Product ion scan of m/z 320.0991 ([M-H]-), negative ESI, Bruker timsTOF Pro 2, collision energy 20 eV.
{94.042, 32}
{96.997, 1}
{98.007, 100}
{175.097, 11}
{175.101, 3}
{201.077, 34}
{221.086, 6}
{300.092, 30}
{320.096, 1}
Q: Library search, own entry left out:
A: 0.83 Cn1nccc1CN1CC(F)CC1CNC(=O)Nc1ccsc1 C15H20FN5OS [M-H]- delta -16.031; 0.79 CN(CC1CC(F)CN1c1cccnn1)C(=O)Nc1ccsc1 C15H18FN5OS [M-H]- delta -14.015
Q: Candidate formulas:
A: C9H19F3N3O4P (-0.5 ppm), C14H16FN5OS (+1.3 ppm), C13H21ClFN3OS (-4.4 ppm), C17H15N5S (+4.9 ppm); 51 CHNOPSFCl formulas within 10 ppm
Q: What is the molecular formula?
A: C14H16FN5OS
Q: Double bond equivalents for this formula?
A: 9
Q: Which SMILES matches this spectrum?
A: c1cc(NC(=O)NCC2CC(F)CN2c2cccnn2)cs1
Q: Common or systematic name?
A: 3-{[(2S,4S)-4-fluoro-1-(pyridazin-3-yl)pyrrolidin-2-yl]methyl}-1-(thiophen-3-yl)urea
